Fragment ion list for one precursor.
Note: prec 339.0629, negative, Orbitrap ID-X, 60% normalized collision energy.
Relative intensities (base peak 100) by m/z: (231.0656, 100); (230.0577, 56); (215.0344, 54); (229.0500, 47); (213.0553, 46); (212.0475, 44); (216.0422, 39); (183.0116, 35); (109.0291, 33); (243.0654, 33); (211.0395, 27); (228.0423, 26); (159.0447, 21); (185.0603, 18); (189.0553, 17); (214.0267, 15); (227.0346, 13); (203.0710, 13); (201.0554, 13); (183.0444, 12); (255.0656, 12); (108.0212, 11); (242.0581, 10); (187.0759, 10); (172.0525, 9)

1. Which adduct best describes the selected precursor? [M+Cl]-
2. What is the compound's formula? C16H16O6
3. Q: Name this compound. (R)-7-(Hydroxymethyl)-7,8-dihydro-6H-dibenzo[b,d]oxocine-3,7,10,11-tetraol
4. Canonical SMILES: OCC1(O)COc2cc(O)ccc2-c2cc(O)c(O)cc2C1
